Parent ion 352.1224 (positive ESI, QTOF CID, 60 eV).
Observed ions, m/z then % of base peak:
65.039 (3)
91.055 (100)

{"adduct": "[M+H]+", "precursor_ion": "C20H19ClN3O+", "formula": "C20H18ClN3O", "groups": "benzene ring, aryl chloride", "name": "2-benzyl-4-chloro-5-(1,2,3,4-tetrahydroisoquinolin-2-yl)-2,3-dihydropyridazin-3-one", "smiles": "n1cc(N2CCc3ccccc3C2)c(Cl)c(=O)n1Cc1ccccc1"}
